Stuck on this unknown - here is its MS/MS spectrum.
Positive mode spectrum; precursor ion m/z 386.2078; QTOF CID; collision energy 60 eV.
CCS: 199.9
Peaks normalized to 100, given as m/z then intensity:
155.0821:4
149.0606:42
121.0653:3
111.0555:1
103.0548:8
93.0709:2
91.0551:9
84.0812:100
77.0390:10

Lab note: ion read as [M+H]+, so M = 386.2078 - 1.0073 = 385.2005 Da.
10 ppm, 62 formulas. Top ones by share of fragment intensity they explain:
C14H27N9O2S -0.8 ppm, 100%
C21H27N3O4 +1.0 ppm, 100%
C18H28FN3O5 -2.0 ppm, 100%
C16H28ClN7O2 +3.2 ppm, 100%
C19H32NO5P -3.3 ppm, 100%
Coverage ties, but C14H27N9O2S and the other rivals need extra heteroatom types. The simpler C21H27N3O4 is right (+1.0 ppm; RDBE 10).
Explaining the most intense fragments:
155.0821 C7H11N2O2+, loss of C14H17NO2
149.0606 C9H9O2+, loss of C12H19N3O2
103.0548 C8H7+, loss of C13H21N3O4
91.0551 C7H7+, loss of C14H21N3O4; benzyl/tropylium
84.0812 C5H10N+, loss of C16H18N2O4; tetrahydropyridinium (piperidine type)
77.0390 C6H5+, loss of C15H23N3O4; phenyl
Fragmentation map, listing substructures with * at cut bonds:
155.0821 *c1nnc(C2CCOCC2)o1
149.0606 *C(=O)c1cc(CC)ccc1O
103.0548 *c1ccc(CC)cc1*
84.0812 *C1CCCCN1*
Our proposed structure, CCc1ccc(O)c(C(=O)N2CCCCC2c2nnc(C3CCOCC3)o2)c1, matches the formula C21H27N3O4.
